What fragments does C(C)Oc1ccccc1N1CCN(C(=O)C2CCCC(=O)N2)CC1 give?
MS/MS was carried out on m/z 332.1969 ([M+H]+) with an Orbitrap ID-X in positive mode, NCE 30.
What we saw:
#peak_mz	Abund [%]
207.1493	100
98.0600	85
332.1971	19
195.1129	9
164.1071	8
192.1020	6
124.0757	3
289.1550	2
70.0650	2
